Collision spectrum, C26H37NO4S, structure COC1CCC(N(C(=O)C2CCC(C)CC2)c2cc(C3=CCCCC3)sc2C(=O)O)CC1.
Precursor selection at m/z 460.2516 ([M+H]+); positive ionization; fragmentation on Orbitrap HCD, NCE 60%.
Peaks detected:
     mass Intensity       ion
=============================
   79.054        32     C6H7+
   81.070        49     C6H9+
  111.080        82   C7H11O+
  165.073        18  C10H13S+
  206.064        48 C11H12NOS+
  240.085        39 C15H14NS+
  244.079        25 C14H14NOS+
  258.095        45 C15H16NOS+
  258.131        23 C16H20NS+
  268.116       100 C17H18NS+
  286.127        45 C17H20NOS+
  300.142        45 C18H22NOS+
